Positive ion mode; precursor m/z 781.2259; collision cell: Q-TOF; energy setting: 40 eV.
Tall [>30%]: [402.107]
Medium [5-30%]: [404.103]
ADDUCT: [2M+Na]+
FORMULA: C15H20F3N3O3S
FRAGMENTS: 402.107 C15H20F3N3NaO3S+
